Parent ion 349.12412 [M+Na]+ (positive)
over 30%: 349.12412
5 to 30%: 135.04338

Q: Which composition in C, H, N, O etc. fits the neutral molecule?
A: C15H17F3N4O
Q: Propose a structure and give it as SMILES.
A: Cc1nc(NC(=O)C(C)(C)c2cccc(C(F)(F)F)c2)nn1C
Q: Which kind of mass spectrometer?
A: Orbitrap ID-X
Q: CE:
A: 30% (normalized)
